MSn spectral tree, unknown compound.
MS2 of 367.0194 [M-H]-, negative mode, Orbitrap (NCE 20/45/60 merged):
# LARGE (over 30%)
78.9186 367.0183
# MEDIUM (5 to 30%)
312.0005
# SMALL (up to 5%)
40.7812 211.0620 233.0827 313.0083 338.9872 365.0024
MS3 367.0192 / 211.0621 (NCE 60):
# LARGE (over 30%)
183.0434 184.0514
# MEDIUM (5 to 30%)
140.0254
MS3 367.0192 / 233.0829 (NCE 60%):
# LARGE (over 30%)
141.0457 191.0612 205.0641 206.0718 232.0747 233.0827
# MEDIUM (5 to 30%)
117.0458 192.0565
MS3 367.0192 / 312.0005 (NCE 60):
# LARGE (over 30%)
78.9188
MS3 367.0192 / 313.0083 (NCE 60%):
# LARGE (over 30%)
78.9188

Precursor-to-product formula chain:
C17H12BrN4O-, minus C6H5Br gives C11H7N4O-
C17H12BrN4O-, minus C3H3BrO gives C14H9N4-
C17H12BrN4O-, minus C3H2O gives C14H10BrN4-
Q: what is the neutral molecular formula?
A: C17H13BrN4O
Q: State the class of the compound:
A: Organoheterocyclic compounds > Diazanaphthalenes > Benzodiazines
Q: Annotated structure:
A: C=CC(=O)Nc1ccc2ncnc(Nc3cccc(Br)c3)c2c1
